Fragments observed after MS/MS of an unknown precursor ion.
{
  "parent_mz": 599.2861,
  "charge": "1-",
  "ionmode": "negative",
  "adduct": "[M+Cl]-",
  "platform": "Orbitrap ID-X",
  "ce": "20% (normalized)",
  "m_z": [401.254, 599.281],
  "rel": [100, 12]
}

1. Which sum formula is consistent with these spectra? C28H44N4O8
2. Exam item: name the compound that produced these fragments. Mizagliflozin
3. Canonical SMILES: Cc1cc(OCCCNCC(C)(C)C(N)=O)ccc1Cc1c(OC2OC(CO)C(O)C(O)C2O)n[nH]c1C(C)C
